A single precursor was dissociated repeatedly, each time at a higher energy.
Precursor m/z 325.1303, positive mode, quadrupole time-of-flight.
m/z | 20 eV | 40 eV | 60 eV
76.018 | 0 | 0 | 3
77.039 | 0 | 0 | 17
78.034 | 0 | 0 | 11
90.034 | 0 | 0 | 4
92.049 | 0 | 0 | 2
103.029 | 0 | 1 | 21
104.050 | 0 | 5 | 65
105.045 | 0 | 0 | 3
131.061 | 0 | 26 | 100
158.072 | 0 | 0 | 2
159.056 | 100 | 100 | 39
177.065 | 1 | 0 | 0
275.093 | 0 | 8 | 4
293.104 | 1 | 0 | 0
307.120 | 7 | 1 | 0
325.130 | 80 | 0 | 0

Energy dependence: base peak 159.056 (C9H7N2O+) at low CE -> 131.061 (C8H7N2+) at high CE.
1. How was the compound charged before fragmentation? [M+H]+
2. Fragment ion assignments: 159.056 C9H7N2O+, 131.061 C8H7N2+, 104.050 C7H6N+, 103.029 C6H3N2+, 77.039 C6H5+
3. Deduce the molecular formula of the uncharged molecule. C17H16N4O3
4. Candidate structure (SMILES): COC(=O)Nc1ccc(NC(=O)c2cn3c(C)cccc3n2)cc1
5. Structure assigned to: methyl N-(4-{5-methylimidazo[1,2-a]pyridine-2-amido}phenyl)carbamate
